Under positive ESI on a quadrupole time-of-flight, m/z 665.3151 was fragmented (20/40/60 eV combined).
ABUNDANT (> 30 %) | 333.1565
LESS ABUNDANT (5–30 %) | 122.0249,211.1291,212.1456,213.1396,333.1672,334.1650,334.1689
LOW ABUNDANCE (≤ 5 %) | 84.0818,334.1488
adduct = [2M+H]+
formula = C21H20N2O2
fragments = 122.0249 C6H4NO2+; 84.0818 C5H10N+
smiles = O=C(c1ccc(O)nc1)N1CCC(c2cccc3ccccc23)CC1
name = 5-[4-(naphthalen-1-yl)piperidine-1-carbonyl]pyridin-2-ol
